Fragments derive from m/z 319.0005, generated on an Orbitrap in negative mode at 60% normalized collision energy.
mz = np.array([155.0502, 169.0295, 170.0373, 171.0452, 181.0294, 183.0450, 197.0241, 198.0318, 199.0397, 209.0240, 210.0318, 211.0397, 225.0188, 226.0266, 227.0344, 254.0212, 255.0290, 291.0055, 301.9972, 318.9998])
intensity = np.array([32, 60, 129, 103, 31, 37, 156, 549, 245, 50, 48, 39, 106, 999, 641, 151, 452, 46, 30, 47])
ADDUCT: [M-H]-
FORMULA: C15H9ClO6
CLASS: Benzenoids > Anthracenes > Anthraquinones
SMILES: O=C1c2cc(CO)cc(O)c2C(=O)c2c1cc(O)c(Cl)c2O
NAME: 2-Chloro-1,3,8-trihydroxy-6-(hydroxymethyl)anthraquinone
